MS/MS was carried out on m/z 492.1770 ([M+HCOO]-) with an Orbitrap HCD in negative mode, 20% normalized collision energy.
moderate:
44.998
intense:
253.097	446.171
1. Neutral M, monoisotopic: 447.1794
2. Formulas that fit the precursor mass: C28H30ClNS (+0.1 ppm), C15H31F2N5O4S2 (+0.5 ppm), C25H25N3O5 (-1.4 ppm), C18H36ClFNO4PS (+2.9 ppm), C15H34N3O8PS (-3.6 ppm); 87 CHNOPSFCl formulas within 5 ppm
3. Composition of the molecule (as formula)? C25H25N3O5
4. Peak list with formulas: 446.171 C25H24N3O5-, 253.097 C15H13N2O2-
5. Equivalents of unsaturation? 15
6. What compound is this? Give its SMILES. CCN1C(=O)c2cc(NC(=O)NCc3ccc(OC)c(OC)c3)ccc2Oc2ccccc21
